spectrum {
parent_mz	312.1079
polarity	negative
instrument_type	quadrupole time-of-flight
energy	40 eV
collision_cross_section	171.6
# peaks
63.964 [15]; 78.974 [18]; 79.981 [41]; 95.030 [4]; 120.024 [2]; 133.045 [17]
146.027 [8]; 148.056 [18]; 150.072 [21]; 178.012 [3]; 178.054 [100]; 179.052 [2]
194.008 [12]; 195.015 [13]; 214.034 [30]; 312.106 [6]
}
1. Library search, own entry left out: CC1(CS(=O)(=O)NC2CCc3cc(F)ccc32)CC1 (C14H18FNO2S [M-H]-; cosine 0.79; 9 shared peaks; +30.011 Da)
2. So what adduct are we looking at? [M-H]-
3. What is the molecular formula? C15H20FNO3S
4. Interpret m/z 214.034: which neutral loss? C6H10O
5. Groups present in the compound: methoxy, sulfonamide, benzene ring, aryl fluoride
6. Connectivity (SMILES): COCC1(S(=O)(=O)NC2CCc3cc(F)ccc32)CCC1
7. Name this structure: N-(5-fluoro-2,3-dihydro-1H-inden-1-yl)-1-(methoxymethyl)cyclobutane-1-sulfonamide
